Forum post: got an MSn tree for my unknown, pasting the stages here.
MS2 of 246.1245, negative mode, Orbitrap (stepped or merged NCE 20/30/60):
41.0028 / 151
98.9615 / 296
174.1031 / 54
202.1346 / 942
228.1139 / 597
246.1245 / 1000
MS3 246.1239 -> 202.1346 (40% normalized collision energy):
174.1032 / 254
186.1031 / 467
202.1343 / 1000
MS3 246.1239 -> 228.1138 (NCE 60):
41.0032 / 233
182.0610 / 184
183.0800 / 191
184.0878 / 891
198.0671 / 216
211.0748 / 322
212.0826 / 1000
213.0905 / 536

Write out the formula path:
C13H16N3O2- -(CO2)-> C12H16N3-
C13H16N3O2- -(H2O)-> C13H14N3O-
Adduct	[M-H]-
Formula	C13H17N3O2
Smiles	Cc1nc2c(c(C)nn2C)c(C)c1CCC(=O)O
